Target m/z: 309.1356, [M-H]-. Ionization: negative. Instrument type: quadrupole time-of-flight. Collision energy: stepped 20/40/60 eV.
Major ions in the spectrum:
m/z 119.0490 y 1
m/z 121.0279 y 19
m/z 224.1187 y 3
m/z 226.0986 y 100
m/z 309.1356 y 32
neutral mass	310.1430
candidate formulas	C17H18N4O2 (-0.3 ppm), C8H20FN8O2P (-0.7 ppm), C15H17F3N4 (+7.6 ppm), C11H20F2N4O4 (-7.7 ppm); 32 CHNOPSFCl formulas within 10 ppm
formula	C17H18N4O2
fragments	226.0986 C13H12N3O-
rdbe	11
smiles	Cc1cc(C(=O)Nc2cc(CCc3ccccc3C)n[nH]2)on1
name	3-methyl-N-{3-[2-(2-methylphenyl)ethyl]-1H-pyrazol-5-yl}-1,2-oxazole-5-carboxamide
